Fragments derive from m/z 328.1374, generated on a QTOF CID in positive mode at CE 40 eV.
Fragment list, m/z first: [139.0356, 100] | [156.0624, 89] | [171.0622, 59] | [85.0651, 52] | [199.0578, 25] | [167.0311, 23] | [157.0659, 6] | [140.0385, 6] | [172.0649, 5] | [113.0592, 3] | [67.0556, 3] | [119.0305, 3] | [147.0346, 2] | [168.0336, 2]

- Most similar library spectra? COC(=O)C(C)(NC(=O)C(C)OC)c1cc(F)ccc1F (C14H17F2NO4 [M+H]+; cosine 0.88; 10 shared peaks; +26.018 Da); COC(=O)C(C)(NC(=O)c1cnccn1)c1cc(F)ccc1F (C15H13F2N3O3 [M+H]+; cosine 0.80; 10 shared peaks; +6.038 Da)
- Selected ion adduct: [M+H]+
- Neutral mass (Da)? 327.1282
- Possible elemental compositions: C14H16F3N5O (-1.7 ppm), C10H22ClN5O5 (-2.5 ppm), C16H19F2NO4 (+5.8 ppm), C10H20F2N5O3P (+9.0 ppm), C16H17N5O3 (-9.2 ppm); 46 CHNOPSFCl formulas within 10 ppm
- MolecularFormula: C16H19F2NO4
- Assign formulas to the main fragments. 199.0578 C10H9F2O2+, 171.0622 C9H9F2O+, 156.0624 C8H8F2N+, 139.0356 C8H5F2+, 85.0651 C5H9O+
- Compound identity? methyl 2-(2,5-difluorophenyl)-2-[(oxan-4-yl)formamido]propanoate
- Which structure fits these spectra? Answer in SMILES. COC(=O)C(C)(NC(=O)C1CCOCC1)c1cc(F)ccc1F
